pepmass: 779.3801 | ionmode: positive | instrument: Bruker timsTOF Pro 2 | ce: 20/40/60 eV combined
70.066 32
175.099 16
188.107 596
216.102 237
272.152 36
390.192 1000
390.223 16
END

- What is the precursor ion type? [2M+H]+
- MolecularFormula: C22H23N5O2
- Note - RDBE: 14
- In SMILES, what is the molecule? O=C(Nc1cnn(Cc2ccncc2)c1)C1CCCN1C(=O)Cc1ccccc1
- What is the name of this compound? 1-(2-phenylacetyl)-N-{1-[(pyridin-4-yl)methyl]-1H-pyrazol-4-yl}pyrrolidine-2-carboxamide
